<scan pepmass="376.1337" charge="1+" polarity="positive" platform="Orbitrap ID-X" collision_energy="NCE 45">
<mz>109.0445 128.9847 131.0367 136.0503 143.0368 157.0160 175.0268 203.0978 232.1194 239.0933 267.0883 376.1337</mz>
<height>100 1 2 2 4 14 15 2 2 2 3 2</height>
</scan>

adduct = [M+H]+
neutral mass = 375.1262
formula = C18H19ClFN5O
diagnostic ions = 109.0445 = fluorobenzyl
groups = amide, benzene ring, pyrazole, aryl fluoride, aryl chloride
smiles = CCn1cc(Cl)c(C(=O)Nc2c(C)nn(Cc3cccc(F)c3)c2C)n1
